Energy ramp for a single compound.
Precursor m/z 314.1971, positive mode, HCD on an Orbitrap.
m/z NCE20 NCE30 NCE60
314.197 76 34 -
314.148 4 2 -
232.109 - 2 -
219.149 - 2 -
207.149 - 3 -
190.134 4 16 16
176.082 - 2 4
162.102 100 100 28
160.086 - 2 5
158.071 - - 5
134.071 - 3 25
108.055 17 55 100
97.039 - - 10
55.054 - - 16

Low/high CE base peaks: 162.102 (C9H12N3+) / 108.055 (C5H6N3+).
Question: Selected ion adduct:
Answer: [M+H]+
Question: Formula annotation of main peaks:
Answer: 190.134 C11H16N3+, 162.102 C9H12N3+, 134.071 C7H8N3+, 108.055 C5H6N3+, 55.054 C4H7+
Question: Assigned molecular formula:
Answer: C17H23N5O
Question: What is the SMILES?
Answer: CC(C)(C)c1ccc(OCC2CCN(c3cnccn3)C2)nn1
